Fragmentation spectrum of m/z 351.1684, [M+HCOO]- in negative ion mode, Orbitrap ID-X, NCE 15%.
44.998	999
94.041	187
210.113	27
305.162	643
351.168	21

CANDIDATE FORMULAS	C13H27N2O4P (-2.1 ppm), C14H27ClN2O3 (-2.7 ppm), C15H22N4O3 (+3.3 ppm), C13H24F2N4S (+4.0 ppm); 7 CHNOPSFCl formulas within 5 ppm
FORMULA	C15H22N4O3
FRAGMENTS	305.162 C15H21N4O3-; 94.041 C4H4N3-
SMILES	O=C(NC1CCC(CO)CC1)C1CC(=O)N(c2cn[nH]c2)C1
